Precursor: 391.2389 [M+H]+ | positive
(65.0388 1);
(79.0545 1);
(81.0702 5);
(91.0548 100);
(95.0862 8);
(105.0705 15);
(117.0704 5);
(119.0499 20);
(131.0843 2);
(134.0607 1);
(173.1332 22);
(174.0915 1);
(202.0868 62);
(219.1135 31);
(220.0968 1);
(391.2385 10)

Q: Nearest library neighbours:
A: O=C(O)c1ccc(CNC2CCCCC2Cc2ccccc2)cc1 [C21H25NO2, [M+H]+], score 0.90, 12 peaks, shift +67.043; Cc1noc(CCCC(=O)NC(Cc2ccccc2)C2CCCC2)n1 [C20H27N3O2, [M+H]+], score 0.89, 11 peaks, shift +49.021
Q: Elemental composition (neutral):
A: C25H30N2O2
Q: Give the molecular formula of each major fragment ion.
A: 219.1135 C12H15N2O2+, 202.0868 C12H12NO2+, 173.1332 C13H17+, 119.0499 C8H7O+, 91.0548 C7H7+
Q: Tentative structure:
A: O=C(NC(c1ccccc1)C1CCCCC1)c1cccc(CN2CCCC2=O)c1
Q: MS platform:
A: Bruker timsTOF Pro 2
Q: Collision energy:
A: 20/40/60 eV combined
Q: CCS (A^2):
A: 198.9
